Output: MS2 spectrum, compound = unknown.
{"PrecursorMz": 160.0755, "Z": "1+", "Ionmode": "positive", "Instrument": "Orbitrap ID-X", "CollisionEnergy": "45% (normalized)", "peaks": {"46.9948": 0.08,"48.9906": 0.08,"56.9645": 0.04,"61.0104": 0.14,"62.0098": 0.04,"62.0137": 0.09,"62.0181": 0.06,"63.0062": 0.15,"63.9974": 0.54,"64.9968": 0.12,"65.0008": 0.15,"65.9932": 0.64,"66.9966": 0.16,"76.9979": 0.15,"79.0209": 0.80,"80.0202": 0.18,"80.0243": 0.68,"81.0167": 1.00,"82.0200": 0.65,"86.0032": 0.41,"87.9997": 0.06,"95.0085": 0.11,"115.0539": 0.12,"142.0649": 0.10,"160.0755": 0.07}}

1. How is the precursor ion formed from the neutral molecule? [M+H-H2O]+
2. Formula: C10H11NO2
3. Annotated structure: O=C(O)c1cccc2c1CCNC2
